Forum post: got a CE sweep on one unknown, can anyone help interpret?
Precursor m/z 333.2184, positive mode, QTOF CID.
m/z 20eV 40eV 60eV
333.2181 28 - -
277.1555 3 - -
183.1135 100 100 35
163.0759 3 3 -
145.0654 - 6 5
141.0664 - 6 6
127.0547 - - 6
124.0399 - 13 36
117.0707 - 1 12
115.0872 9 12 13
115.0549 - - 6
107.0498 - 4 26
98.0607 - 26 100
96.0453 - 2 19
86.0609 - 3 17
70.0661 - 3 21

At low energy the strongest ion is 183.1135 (C9H15N2O2+), but at high energy 98.0607 (C5H8NO+) outgrows it.
Name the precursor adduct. [M+H]+. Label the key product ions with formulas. 183.1135 C9H15N2O2+; 124.0399 C6H6NO2+; 117.0707 C9H9+; 115.0872 C5H11N2O+; 107.0498 C7H7O+; 98.0607 C5H8NO+; 96.0453 C5H6NO+; 86.0609 C4H8NO+. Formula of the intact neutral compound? C19H28N2O3. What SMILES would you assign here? CC(C)(C)c1ccc(OCCCC(=O)N2CCC(C(N)=O)C2)cc1.
